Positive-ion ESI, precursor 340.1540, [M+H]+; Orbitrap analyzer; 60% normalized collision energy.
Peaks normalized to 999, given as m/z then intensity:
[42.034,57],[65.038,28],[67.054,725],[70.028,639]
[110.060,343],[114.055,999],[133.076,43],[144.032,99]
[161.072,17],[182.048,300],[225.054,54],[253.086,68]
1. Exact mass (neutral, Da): 339.1462
2. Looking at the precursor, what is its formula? C15H23ClN5O2+
3. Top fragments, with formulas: 114.055 C5H8NO2+, 70.028 C3H4NO+, 67.054 C5H7+
4. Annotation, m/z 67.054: C5H7+
5. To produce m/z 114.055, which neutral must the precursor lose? C10H15ClN4
6. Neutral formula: C15H22ClN5O2
7. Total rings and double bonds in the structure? 7
8. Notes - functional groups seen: aniline nitrogen, urea, piperidine, morpholine, pyrimidine, aryl chloride
9. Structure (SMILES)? CN(c1ncc(Cl)cn1)C1CCN(C(=O)N2CCOCC2)CC1
